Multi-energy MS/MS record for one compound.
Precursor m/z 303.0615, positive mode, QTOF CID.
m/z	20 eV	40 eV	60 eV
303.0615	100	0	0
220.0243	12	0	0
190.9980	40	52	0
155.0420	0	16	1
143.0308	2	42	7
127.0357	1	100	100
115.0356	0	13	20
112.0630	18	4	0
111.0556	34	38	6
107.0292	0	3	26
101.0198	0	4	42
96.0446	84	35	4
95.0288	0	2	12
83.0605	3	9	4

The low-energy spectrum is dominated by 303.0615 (C12H13F2N2O3S+), the high-energy spectrum by 127.0357 (C7H5F2+).
1. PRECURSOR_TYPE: [M+H]+
2. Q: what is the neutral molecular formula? C12H12F2N2O3S
3. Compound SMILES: Cc1cc(CNS(=O)(=O)c2cc(F)c(C)cc2F)on1
